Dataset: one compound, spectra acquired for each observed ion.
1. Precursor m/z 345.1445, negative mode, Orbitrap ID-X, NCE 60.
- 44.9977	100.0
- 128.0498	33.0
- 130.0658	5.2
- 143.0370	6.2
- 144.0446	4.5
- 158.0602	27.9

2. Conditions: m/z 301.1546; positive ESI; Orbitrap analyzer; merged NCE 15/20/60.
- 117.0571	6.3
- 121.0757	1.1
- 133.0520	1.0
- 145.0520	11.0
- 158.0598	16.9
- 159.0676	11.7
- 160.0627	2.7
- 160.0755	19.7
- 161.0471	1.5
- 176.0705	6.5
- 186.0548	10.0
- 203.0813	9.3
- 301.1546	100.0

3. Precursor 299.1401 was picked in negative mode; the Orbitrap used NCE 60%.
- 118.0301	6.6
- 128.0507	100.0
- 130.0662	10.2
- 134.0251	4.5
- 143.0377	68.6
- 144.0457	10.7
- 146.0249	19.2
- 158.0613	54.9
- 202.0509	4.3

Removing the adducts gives 300.1463 from 345.1445 as [M+HCOO]-, 300.1473 from 301.1546 as [M+H]+, 300.1474 from 299.1401 as [M-H]-.
Q: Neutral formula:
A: C17H20N2O3
Q: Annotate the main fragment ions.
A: from the [M+HCOO]- precursor, 158.0602 C10H8NO-, 144.0446 C9H6NO-, 143.0370 C9H5NO-, 130.0658 C9H8N-, 128.0498 C9H6N-
Q: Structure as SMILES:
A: COc1ccc2nccc(C(=O)NCC3CCOCC3)c2c1
